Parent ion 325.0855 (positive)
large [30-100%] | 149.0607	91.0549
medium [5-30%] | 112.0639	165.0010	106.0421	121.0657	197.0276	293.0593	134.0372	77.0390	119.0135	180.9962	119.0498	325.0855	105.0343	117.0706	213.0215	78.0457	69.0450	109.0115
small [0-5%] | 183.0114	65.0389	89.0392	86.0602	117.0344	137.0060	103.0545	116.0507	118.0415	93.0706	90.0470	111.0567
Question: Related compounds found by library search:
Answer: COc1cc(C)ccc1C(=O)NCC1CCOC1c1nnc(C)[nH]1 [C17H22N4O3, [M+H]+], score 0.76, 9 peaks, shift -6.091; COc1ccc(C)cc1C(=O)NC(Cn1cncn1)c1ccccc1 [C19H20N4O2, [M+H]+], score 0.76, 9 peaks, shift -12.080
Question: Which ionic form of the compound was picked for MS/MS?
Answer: [M+H]+
Question: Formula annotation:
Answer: C14H16N2O5S
Question: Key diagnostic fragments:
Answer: 77.0390 = phenyl
Question: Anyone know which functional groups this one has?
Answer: ester, methoxy, sulfonamide, benzene ring
Question: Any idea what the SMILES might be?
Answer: COC(=O)c1cccc(S(=O)(=O)Nc2c(C)noc2C)c1C
Question: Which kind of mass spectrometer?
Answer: Bruker timsTOF Pro 2
Question: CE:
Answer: stepped 20/40/60 eV
Question: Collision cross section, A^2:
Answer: 171.7
